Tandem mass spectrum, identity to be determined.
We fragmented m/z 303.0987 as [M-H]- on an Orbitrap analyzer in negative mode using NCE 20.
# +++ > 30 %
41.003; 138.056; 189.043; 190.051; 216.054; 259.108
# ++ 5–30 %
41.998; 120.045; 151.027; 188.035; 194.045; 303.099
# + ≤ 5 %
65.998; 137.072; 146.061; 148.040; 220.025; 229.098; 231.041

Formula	C15H16N2O5
Smiles	CC(C)c1cc(C(=O)N2CCc3occc3C2C(=O)O)on1
